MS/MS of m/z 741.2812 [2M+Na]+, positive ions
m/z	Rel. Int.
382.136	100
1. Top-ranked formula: C16H20F3N3O3
2. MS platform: Bruker timsTOF Pro 2
3. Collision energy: 40 eV
4. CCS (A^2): 269.6
